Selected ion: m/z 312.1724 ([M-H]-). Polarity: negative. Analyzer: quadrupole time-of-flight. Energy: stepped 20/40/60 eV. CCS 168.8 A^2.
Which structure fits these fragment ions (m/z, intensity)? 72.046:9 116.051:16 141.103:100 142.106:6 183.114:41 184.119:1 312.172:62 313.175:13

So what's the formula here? C18H23N3O2. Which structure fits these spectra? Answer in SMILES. CNC(=O)C1CCCN(C(=O)CCc2c[nH]c3ccccc23)C1.
